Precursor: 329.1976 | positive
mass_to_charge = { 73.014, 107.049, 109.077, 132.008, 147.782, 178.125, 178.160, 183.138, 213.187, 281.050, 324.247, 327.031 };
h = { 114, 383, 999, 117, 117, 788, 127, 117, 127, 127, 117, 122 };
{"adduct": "[M+H]+", "neutral_mass": "328.1899", "candidate_formulas": "C10H26ClFN8O (+0.3 ppm), C18H24N4O2 (+1.2 ppm), C15H28ClF3N2 (+3.1 ppm), C11H21FN10O (+5.9 ppm), C10H25FN6O5 (+10.0 ppm); 31 CHNOPSFCl formulas within 10 ppm", "formula": "C18H24N4O2", "fragments": "178.125 C11H16NO+, 109.077 C6H9N2+, 107.049 C7H7O+", "rdbe": "9", "name": "3-[(1R,2S)-2-(4-ethoxyphenyl)cyclopropyl]-1-[1-(1-methyl-1H-pyrazol-4-yl)ethyl]urea", "smiles": "CCOc1ccc(C2CC2NC(=O)NC(C)c2cnn(C)c2)cc1", "instrument": "Bruker timsTOF Pro 2", "collision_energy": "stepped 20/40/60 eV", "ccs": "261.6"}
